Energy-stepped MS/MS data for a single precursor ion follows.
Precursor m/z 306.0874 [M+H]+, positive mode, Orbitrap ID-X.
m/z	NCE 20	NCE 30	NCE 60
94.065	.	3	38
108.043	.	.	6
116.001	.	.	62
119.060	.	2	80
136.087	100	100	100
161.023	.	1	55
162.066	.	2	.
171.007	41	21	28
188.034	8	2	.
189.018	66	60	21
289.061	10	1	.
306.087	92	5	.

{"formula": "C12H12ClN7O", "smiles": "NC(=NC(=O)c1nc(Cl)c(N)nc1N)Nc1ccccc1"}
